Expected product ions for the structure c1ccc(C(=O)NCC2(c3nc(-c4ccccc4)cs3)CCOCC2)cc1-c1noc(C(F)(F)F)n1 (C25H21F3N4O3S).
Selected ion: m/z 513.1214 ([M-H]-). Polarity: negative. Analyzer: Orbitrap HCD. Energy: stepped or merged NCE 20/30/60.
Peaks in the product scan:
MEDIUM, 5 to 30%	136.9967 [C3F3N2O-]	214.0691 [C13H12NS-]	513.1194 [C25H20F3N4O3S-]
STRONG, over 30%	244.0790
